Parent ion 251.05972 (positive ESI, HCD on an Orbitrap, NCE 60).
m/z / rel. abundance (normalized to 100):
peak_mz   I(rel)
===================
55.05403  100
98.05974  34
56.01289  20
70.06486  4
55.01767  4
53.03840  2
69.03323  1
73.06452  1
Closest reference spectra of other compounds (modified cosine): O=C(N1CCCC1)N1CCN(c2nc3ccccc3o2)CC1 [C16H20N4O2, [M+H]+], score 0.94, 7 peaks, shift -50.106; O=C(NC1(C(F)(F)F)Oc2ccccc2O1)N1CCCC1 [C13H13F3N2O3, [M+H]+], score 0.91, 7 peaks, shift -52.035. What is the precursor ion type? [M+H]+. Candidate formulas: C10H10N4O2S (0.0 ppm), C8H12FN2O4P (+2.3 ppm), C7H14ClF3N2S (+2.4 ppm); 14 CHNOPSFCl formulas within 5 ppm. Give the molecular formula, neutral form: C10H10N4O2S. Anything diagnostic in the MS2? 70.06486 = pyrrolinium (proline/pyrrolidine immonium). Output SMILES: O=C(c1nnc(-c2cscn2)o1)N1CCCC1.
